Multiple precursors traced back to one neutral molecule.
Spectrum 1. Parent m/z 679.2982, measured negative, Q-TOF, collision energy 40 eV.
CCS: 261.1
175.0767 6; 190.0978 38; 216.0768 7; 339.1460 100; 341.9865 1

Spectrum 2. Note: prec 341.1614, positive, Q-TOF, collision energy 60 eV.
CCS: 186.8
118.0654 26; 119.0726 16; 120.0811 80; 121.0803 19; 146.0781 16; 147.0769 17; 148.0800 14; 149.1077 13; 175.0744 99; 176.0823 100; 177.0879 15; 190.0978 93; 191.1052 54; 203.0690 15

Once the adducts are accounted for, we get 340.1527 from 679.2982 as [2M-H]-, 340.1541 from 341.1614 as [M+H]+.
What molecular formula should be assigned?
C18H20N4O3
Give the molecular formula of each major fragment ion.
from the [2M-H]- precursor, 339.1460 C18H19N4O3-; 216.0768 C11H10N3O2-; 190.0978 C10H12N3O-
Putative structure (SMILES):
COc1ccc(NC(=O)Cc2c(C)nc3c(c2C)c(=O)[nH]n3C)cc1
